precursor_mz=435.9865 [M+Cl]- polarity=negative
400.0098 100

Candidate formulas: C17H12ClN5OS2 (-0.2 ppm), C8H13F5N5O2PS2 (+0.6 ppm), C14H12F5NO3S2 (-1.9 ppm); 110 CHNOPSFCl formulas within 5 ppm
Molecular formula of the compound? C17H12ClN5OS2
Molecular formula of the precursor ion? C17H12Cl2N5OS2-
Annotate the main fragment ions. 400.0098 C17H11ClN5OS2-
What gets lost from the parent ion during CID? ClH (hydrogen chloride) to 400.0098
Predicted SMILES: O=C(CSc1ccc(Cl)cc1)Nc1ccc(-c2nn3cnnc3s2)cc1
Which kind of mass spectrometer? Orbitrap ID-X
Energy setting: NCE 15%
